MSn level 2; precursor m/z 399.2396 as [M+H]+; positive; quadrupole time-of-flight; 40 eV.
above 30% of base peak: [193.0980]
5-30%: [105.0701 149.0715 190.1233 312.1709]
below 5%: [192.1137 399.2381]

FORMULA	C22H30N4O3
SMILES	CC1Cc2c(C(=O)NCc3ccccc3CN3CCOCC3)nn(C)c2C(C)O1
